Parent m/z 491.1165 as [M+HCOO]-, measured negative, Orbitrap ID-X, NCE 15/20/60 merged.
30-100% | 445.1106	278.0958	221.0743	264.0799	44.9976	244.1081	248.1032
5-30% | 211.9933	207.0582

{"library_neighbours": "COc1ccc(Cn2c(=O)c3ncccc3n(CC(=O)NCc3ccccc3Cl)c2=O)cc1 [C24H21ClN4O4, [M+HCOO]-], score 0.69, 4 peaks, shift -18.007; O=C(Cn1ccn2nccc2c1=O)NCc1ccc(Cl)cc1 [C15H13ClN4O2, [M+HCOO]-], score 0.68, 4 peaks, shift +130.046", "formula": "C21H23ClN4O3S", "fragments": "445.1106 C21H22ClN4O3S-", "rdbe": "12", "smiles": "CCCc1cnc2c(c1SCC(=O)NCc1ccccc1Cl)c(=O)n(C)c(=O)n2C"}
